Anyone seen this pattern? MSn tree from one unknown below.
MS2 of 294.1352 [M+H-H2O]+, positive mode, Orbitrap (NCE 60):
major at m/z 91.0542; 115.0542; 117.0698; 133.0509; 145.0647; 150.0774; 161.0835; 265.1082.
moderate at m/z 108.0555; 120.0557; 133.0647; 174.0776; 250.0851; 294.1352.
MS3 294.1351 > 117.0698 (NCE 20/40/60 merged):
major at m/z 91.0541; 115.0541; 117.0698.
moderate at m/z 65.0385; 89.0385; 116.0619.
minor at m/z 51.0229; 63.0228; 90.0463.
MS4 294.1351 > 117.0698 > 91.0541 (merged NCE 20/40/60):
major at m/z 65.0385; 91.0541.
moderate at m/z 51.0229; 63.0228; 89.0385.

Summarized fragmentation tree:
C16H16N5O+ -(C7H7N5O)-> C9H9+ -(C2H2)-> C7H7+
Question: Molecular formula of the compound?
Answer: C16H17N5O2
Question: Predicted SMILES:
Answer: Cn1cnc2c(NCC(O)c3ccc4c(c3)CCO4)ncnc21
